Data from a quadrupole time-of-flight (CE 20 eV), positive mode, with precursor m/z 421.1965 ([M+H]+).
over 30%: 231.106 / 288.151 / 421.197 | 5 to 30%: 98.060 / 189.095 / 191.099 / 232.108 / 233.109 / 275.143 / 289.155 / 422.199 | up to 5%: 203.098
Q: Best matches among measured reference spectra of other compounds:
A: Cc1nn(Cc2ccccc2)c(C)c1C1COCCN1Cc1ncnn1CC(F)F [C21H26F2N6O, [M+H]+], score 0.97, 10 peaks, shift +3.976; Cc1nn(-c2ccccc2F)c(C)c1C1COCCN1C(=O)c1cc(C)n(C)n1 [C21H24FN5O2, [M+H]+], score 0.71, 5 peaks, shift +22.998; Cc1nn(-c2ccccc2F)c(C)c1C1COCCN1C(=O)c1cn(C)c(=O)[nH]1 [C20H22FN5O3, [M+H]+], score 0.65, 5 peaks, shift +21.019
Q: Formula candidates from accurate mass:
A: C20H23F3N6O (+1.6 ppm), C14H26ClFN10O2 (-4.9 ppm), C12H31ClFN8O3P (-8.8 ppm); 141 CHNOPSFCl formulas within 10 ppm
Q: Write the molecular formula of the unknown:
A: C20H23F3N6O
Q: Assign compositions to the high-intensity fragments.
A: 288.151 C16H19FN3O+, 231.106 C9H13F2N4O+, 98.060 C5H8NO+
Q: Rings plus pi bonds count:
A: 11
Q: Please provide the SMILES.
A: Cc1nn(-c2ccccc2F)c(C)c1C1COCCN1Cc1ncnn1CC(F)F
